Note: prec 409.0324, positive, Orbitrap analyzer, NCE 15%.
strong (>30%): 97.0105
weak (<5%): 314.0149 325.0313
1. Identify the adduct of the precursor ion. [M+H]+
2. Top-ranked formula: C17H11ClF2N4O2S
3. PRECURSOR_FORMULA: C17H12ClF2N4O2S+
4. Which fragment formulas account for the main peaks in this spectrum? 97.0105 C5H5S+
5. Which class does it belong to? Organoheterocyclic compounds > Pyrazolopyrimidines > Pyrazolo1,5-apyrimidines
6. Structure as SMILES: O=C(NCc1cccs1)c1cc2nc(-c3ccco3)cc(C(F)(F)Cl)n2n1
7. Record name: Anguizole
